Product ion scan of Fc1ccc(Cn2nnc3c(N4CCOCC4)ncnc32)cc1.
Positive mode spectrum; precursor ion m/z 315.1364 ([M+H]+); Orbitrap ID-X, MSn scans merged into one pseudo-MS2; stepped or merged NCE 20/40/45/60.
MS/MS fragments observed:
over 30%: m/z 109.0446 [C7H6F+]; 315.1361 [C15H16FN6O+]; 83.0290
5 to 30%: m/z 57.0135; 63.0229; 59.0291
up to 5%: m/z 89.0384 [C7H5+]; 287.1305; 124.0554
